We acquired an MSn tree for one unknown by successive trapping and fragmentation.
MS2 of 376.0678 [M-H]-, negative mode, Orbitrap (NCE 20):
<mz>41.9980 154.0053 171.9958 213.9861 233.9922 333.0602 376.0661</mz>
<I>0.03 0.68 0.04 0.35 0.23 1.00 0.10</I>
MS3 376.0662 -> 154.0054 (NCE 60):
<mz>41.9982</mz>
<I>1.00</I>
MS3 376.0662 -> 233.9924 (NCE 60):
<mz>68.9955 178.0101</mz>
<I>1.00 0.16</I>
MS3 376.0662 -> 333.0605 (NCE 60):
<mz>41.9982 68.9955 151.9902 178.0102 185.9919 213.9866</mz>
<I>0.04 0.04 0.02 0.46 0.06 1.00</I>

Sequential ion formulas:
C15H14ClF3N3O3- -(CHNO)-> C14H13ClF3N2O2-
1. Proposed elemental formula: C15H15ClF3N3O3
2. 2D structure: FC(F)(F)C1(NC(=O)c2cccc(Cl)c2)NC(=O)N(CCCC)C1=O
